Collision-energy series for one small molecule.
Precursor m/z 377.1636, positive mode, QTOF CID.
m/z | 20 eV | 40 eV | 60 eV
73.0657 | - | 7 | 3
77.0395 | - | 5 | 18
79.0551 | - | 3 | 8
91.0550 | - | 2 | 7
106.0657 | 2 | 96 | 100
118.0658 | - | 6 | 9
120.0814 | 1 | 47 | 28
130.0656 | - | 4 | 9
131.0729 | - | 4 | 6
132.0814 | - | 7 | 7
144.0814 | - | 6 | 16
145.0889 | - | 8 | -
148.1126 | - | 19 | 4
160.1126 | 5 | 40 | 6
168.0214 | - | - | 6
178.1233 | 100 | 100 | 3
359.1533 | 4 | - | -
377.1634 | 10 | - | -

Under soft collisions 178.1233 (C11H16NO+) leads; under hard collisions 106.0657 (C7H8N+) leads.
1. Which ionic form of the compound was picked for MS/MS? [M+H]+
2. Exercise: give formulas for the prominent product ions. 178.1233 C11H16NO+; 160.1126 C11H14N+; 148.1126 C10H14N+; 144.0814 C10H10N+; 120.0814 C8H10N+; 106.0657 C7H8N+; 77.0395 C6H5+
3. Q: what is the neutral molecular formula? C20H25ClN2O3
4. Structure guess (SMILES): CCC(O)CN(CC(=O)Nc1cc(C)c(Cl)cc1OC)c1ccccc1
